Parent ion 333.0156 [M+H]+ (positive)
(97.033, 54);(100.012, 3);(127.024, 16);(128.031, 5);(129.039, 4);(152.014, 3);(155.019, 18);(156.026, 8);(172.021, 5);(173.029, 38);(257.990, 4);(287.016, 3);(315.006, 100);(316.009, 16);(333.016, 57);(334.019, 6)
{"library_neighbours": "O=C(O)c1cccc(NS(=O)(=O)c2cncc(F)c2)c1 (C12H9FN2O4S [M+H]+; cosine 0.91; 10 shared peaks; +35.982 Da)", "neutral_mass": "332.0079", "formula": "C12H7F3N2O4S", "fragments": "315.006 C12H6F3N2O3S+", "neutral_losses": "H2O (water) to 315.006", "groups": "carboxylic acid; aniline nitrogen; sulfonamide; benzene ring; pyridine; aryl fluoride", "smiles": "c1c(F)cncc1S(=O)(=O)Nc1cc(C(=O)O)c(F)cc1F", "instrument": "Bruker timsTOF Pro 2", "collision_energy": "stepped 20/40/60 eV", "ccs": "165.7"}
